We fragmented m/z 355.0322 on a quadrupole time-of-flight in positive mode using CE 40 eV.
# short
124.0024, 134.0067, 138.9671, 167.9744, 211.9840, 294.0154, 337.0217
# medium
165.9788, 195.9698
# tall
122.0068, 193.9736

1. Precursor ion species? [M+H]+
2. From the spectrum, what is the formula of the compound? C16H10N4O2S2
3. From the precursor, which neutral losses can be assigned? H2O (water) to 337.0217
4. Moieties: amide; benzene ring; thiophene; thiazole
5. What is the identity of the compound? N-[3-(1,3,4-oxadiazol-2-yl)phenyl]-2-(thiophen-2-yl)-1,3-thiazole-4-carboxamide
6. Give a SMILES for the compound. O=C(Nc1cccc(-c2nnco2)c1)c1csc(-c2cccs2)n1
